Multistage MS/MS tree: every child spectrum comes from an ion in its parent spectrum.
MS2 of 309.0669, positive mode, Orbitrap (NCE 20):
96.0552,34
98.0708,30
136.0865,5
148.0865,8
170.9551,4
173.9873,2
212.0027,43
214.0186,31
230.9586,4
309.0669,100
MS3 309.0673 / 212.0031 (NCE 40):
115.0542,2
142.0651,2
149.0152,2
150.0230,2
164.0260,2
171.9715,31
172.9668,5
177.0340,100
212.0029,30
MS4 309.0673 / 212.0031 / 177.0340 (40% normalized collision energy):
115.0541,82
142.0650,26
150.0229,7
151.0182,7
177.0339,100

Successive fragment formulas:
C14H15Cl2N4+, minus C4H7N3 gives C10H8Cl2N+, minus Cl gives C10H8ClN+
Precursor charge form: [M+H]+. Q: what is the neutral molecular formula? C14H14Cl2N4. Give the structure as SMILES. C1C(Nc2cnccn2)CCN1c1ccc(Cl)c(Cl)c1.
